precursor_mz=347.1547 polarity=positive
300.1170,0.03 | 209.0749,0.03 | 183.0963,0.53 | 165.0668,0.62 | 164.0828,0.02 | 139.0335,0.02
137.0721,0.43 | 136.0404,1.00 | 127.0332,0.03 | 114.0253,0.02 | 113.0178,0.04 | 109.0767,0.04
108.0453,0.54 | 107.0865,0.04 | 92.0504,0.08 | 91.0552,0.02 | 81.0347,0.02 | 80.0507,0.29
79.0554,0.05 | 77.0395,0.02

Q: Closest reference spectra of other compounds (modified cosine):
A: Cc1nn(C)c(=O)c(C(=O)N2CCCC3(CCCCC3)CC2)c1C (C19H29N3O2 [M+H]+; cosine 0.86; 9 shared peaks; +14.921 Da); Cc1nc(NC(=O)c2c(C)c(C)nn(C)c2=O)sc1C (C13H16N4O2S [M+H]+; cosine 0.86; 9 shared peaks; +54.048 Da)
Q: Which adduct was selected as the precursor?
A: [M+H]+
Q: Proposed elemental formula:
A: C17H22N4O2S
Q: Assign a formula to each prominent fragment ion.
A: 183.0963 C9H15N2S+, 165.0668 C8H9N2O2+, 137.0721 C7H9N2O+, 136.0404 C7H6NO2+, 127.0332 C5H7N2S+, 113.0178 C4H5N2S+, 109.0767 C6H9N2+, 108.0453 C6H6NO+
Q: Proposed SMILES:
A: Cc1nn(C)c(=O)c(C(=O)Nc2nc3c(s2)CCCCCC3)c1C
Q: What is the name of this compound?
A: N-{4H,5H,6H,7H,8H,9H-cycloocta[d][1,3]thiazol-2-yl}-2,5,6-trimethyl-3-oxo-2,3-dihydropyridazine-4-carboxamide
Q: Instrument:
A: Bruker timsTOF Pro 2
Q: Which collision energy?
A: 60 eV
Q: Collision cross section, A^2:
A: 184.3
